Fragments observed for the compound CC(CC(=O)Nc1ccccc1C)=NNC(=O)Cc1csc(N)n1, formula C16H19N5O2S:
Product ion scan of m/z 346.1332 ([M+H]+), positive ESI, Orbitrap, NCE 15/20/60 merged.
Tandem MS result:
71.060(5) <C3H7N2+>
98.990(11)
99.055(8) <C4H7N2O+>
113.017(36) <C4H5N2S+>
141.012(100) <C5H5N2OS+>
188.118(12) <C11H14N3+>
239.060(50) <C9H11N4O2S+>
346.133(7) <C16H20N5O2S+>
